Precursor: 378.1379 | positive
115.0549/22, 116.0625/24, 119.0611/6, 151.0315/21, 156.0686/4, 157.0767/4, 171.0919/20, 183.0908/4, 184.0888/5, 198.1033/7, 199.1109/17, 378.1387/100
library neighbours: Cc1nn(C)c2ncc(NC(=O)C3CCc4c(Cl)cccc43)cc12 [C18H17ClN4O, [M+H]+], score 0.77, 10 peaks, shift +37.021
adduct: [M+H]+
candidate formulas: C11H25ClFN5O4S (+1.7 ppm), C22H20ClN3O (+3.0 ppm), C9H22ClF2N9OS (-4.9 ppm), C11H20ClN9O4 (-5.4 ppm), C12H26ClFN3O5P (+6.3 ppm); 98 CHNOPSFCl formulas within 10 ppm
formula: C22H20ClN3O
fragments: 198.1033 C12H12N3+, 171.0919 C11H11N2+, 157.0767 C10H9N2+, 156.0686 C10H8N2+, 151.0315 C9H8Cl+, 119.0611 C7H7N2+, 116.0625 C9H8+, 115.0549 C9H7+
rdbe: 14
groups: amide; benzene ring; pyridine; aryl chloride
name: 1-[1-(3-chlorophenyl)cyclopropanecarbonyl]-4-{1H-pyrrolo[2,3-b]pyridin-4-yl}-1,2,3,6-tetrahydropyridine
smiles: O=C(N1CC=C(c2ccnc3[nH]ccc23)CC1)C1(c2cccc(Cl)c2)CC1
instrument: Bruker timsTOF Pro 2
collision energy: stepped 20/40/60 eV
ccs: 193.3
